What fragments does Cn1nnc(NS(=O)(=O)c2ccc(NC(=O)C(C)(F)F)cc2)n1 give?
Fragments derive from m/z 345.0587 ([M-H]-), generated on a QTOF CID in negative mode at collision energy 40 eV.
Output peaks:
s (> 30 %): 163.0440 / 183.0503
m (5–30 %): 144.0455 [C9H6NO-] / 184.0580 [C9H8F2NO-] / 199.0446
w (≤ 5 %): 133.0413 / 134.0252 / 143.0376 / 178.0540 / 197.0023 [C7H5N2O3S-] / 198.0605 / 248.0200 [C9H8F2NO3S-]
